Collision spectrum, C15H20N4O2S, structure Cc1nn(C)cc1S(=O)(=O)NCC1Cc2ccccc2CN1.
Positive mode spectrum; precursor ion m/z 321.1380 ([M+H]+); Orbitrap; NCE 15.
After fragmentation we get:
strong (>30%): 97.0760 321.1385
medium (5-30%): 146.0966 225.0697
weak (<5%): 132.0810
